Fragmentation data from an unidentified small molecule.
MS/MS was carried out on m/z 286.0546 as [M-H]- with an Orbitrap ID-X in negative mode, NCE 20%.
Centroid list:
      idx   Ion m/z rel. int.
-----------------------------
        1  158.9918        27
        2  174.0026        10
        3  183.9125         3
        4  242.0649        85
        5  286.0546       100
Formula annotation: C12H14FNO4S. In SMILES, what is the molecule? c1cc(S(=O)(=O)N2CCC(C(=O)O)CC2)ccc1F.
